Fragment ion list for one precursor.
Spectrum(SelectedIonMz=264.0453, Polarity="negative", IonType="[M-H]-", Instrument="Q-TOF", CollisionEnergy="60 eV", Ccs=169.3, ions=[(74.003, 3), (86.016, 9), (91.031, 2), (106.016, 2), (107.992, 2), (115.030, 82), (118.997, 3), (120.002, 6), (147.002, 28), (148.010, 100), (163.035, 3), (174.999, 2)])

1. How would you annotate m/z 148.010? C7H4N2S-
2. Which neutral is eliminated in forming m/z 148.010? C4H6NO3
3. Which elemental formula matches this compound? C11H11N3O3S
4. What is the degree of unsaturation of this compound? 8
5. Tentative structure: Cn1cc(C(=O)NCC(=O)O)c(-c2cccs2)n1
